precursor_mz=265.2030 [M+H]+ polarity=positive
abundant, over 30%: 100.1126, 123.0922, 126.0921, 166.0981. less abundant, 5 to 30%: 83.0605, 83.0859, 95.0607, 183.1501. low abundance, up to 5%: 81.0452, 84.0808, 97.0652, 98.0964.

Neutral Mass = 264.1950
Formula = C14H24N4O
Precursor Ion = C14H25N4O+
Fragments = 166.0981 C8H12N3O+, 126.0921 C7H12NO+, 123.0922 C7H11N2+, 100.1126 C6H14N+, 95.0607 C5H7N2+
Smiles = Cc1cnn(CCCNC(=O)N2CCC(C)(C)C2)c1
Instrument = Bruker timsTOF Pro 2
Collision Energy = 40 eV
Ccs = 166.7
